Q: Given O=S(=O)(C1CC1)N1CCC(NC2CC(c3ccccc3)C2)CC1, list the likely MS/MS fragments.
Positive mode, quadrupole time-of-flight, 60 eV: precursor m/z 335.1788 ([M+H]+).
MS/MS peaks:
65.039 <2> = C5H5+, 84.081 <3> = C5H10N+, 91.054 <100> = C7H7+, 103.054 <5> = C8H7+, 105.001 <3> = C3H5O2S+, 115.055 <14> = C9H7+, 116.062 <24> = C9H8+, 127.054 <2> = C10H7+, 128.062 <6> = C10H8+, 129.070 <12> = C10H9+, 131.086 <11> = C10H11+
Ion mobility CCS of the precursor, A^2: 177.7
